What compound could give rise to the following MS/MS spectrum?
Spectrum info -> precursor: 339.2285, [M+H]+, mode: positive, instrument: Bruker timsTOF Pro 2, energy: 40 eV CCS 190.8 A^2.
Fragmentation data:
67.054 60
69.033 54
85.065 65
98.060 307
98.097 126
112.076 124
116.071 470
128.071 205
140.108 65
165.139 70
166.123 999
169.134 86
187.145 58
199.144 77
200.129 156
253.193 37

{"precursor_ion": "C18H31N2O4+", "fragments": "200.129 C10H18NO3+, 169.134 C9H17N2O+, 166.123 C10H16NO+, 128.071 C6H10NO2+, 116.071 C5H10NO2+, 112.076 C6H10NO+, 98.097 C6H12N+, 98.060 C5H8NO+", "formula": "C18H30N2O4", "groups": "amide; piperazine", "name": "1-(4-cyclopropanecarbonyl-2,2-dimethylpiperazin-1-yl)-3-(oxan-4-yloxy)propan-1-one", "smiles": "CC1(C)CN(C(=O)C2CC2)CCN1C(=O)CCOC1CCOCC1"}
